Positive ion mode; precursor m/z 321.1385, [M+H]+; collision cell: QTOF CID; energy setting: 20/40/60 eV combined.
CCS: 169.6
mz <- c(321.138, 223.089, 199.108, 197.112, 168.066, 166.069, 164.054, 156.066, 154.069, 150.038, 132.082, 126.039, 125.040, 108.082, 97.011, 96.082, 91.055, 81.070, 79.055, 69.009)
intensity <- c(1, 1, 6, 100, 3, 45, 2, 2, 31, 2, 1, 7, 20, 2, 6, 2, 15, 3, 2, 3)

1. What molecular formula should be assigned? C15H20N4O2S
2. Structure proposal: Cc1nc2c(s1)CCCC2CN(C)C(=O)Nc1nocc1C
